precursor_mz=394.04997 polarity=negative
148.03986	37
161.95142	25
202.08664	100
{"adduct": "[M+Cl]-", "formula": "C15H19Cl2N3O3", "fragments": "161.95142 C5H2Cl2NO-, 148.03986 C8H6NO2-", "rdbe": "7", "smiles": "C1(=O)CC(C(=O)NC(C)(C)COc2ncc(Cl)cc2Cl)CN1C", "instrument": "Orbitrap ID-X", "collision_energy": "NCE 60%"}
